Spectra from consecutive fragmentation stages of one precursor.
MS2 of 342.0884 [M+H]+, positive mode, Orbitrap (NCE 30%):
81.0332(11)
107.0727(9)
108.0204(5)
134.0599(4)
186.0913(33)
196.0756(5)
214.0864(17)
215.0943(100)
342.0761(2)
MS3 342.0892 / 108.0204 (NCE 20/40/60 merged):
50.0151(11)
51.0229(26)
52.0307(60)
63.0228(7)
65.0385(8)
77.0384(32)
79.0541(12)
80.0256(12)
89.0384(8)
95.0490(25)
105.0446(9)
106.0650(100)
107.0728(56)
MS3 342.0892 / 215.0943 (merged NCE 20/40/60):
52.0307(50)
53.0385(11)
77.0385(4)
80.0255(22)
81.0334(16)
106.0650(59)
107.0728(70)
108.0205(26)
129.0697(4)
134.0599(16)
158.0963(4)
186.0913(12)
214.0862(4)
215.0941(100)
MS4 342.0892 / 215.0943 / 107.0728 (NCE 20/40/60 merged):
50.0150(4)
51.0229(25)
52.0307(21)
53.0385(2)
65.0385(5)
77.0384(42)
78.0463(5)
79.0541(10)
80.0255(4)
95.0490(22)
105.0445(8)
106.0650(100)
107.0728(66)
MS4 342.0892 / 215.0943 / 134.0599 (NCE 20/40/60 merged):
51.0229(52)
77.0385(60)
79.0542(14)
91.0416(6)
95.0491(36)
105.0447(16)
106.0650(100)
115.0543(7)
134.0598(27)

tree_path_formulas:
C19H17ClNO3+, minus C6H4ClO gives C13H13NO2+, minus C6H4O2 gives C7H9N+
C19H17ClNO3+, minus C6H4ClO gives C13H13NO2+, minus C5H5O gives C8H8NO+
1. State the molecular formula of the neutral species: C19H16ClNO3
2. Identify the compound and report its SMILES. CN(C(=O)c1ccc(COc2ccccc2Cl)o1)c1ccccc1
